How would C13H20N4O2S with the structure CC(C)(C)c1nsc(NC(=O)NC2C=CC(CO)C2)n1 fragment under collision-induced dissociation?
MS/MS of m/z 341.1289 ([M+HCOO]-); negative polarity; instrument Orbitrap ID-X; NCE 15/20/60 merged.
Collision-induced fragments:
156.059;100 = C6H10N3S-, 295.123;79 = C13H19N4O2S-,
41.014;21 = CHN2-
